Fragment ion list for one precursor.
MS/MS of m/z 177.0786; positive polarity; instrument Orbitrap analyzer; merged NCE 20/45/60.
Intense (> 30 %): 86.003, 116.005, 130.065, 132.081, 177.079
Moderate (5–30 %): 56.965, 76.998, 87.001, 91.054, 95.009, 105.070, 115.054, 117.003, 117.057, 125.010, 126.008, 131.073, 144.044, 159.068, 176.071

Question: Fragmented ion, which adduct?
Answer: [M]+
Question: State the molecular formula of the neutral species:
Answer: C10H11NO2
Question: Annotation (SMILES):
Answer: O=C(O)c1cccc2c1CCCN2
Question: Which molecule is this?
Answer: 1,2,3,4-tetrahydroquinoline-5-carboxylic acid
